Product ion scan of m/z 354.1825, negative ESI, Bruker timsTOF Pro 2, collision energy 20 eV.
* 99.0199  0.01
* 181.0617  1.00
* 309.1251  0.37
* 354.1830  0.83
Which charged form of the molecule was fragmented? [M-H]-
Formula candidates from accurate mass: C20H25N3O3 (+0.5 ppm), C15H25F4N3O2 (+4.2 ppm), C19H30ClNO3 (-4.6 ppm), C11H30N7O2PS (-6.1 ppm), C18H22FN7 (-6.5 ppm); 43 CHNOPSFCl formulas within 10 ppm
Which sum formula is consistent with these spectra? C20H25N3O3
Annotate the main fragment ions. 309.1251 C18H17N2O3-, 181.0617 C8H9N2O3-
Can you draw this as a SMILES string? Cc1occc1C(=O)NCC(=O)NCC1(N(C)C)Cc2ccccc2C1
